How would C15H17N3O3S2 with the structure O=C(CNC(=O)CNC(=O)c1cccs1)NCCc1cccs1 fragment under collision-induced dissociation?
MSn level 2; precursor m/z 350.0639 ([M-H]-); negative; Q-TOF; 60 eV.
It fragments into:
73.0402: 0.12 <C2H5N2O->
82.9966: 0.95 <C4H3S->
83.0264: 0.12 <C3H3N2O->
95.0256: 0.04 <C4H3N2O->
97.0116: 1.00 <C5H5S->
99.0196: 0.32 <C3H3N2O2->
113.0349: 0.39 <C4H5N2O2->
138.0319: 0.10 <C5H4N3O2->
183.0179: 0.05
183.0576: 0.08
